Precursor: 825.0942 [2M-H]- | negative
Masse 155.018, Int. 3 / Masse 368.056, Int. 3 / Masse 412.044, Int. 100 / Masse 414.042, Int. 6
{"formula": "C19H15N3O4S2", "instrument": "Bruker timsTOF Pro 2", "collision_energy": "40 eV", "ccs": "261.5"}
